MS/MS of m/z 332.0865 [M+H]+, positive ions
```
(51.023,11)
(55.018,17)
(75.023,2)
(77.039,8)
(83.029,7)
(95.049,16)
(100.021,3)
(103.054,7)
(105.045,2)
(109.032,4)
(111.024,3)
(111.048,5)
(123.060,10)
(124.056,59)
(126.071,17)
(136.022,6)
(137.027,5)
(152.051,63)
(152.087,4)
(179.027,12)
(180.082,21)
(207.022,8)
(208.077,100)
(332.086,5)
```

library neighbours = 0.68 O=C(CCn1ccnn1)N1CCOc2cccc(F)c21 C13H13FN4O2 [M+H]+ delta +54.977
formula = C16H14FN3O2S
groups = amide; benzene ring; thiophene; aryl fluoride
smiles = CN(C(=O)CCc1nc(-c2cccs2)no1)c1ccccc1F
instrument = Orbitrap ID-X, MSn scans merged into one pseudo-MS2
collision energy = NCE 15/20/40/60 merged
